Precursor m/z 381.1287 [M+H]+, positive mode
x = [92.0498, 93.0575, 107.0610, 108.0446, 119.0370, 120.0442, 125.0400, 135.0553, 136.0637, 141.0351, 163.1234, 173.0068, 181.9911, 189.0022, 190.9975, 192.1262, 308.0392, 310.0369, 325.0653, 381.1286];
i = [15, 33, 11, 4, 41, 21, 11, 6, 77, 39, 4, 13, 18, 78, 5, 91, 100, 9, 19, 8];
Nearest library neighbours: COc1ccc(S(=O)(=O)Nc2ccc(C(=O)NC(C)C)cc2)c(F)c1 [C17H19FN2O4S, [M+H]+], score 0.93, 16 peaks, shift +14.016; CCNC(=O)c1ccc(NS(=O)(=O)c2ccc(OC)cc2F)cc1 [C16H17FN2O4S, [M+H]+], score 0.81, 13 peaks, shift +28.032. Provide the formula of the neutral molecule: C18H21FN2O4S. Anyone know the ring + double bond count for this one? 9. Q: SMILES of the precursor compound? COc1ccc(S(=O)(=O)Nc2ccc(C(=O)NCC(C)C)cc2)c(F)c1. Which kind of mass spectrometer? Bruker timsTOF Pro 2. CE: 40 eV. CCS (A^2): 197.4.
